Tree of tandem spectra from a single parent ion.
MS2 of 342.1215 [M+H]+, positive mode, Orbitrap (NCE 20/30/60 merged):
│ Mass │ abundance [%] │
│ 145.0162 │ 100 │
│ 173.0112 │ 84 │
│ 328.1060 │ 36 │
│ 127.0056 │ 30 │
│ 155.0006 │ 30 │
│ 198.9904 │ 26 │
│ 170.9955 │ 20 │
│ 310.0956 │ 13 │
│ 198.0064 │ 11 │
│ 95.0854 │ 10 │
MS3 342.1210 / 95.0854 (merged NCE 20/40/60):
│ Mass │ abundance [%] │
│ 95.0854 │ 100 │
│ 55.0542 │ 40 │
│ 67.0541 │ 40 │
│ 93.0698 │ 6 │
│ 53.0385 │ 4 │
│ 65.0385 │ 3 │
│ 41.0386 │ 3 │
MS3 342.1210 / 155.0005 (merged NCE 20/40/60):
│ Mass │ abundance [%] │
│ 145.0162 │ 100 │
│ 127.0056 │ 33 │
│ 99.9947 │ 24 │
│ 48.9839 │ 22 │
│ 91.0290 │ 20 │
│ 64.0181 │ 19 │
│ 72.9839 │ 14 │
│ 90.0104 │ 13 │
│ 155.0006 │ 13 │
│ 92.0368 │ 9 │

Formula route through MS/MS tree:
C15H21ClN3O4+, minus C8H10ClN3O4 gives C7H11+
C15H21ClN3O4+, minus C9H17NO3 gives C6H4ClN2O+
Provide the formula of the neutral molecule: C15H20ClN3O4. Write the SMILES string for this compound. COC(=O)c1ncc(NC(=O)NCC2CCCC(C)O2)cc1Cl.
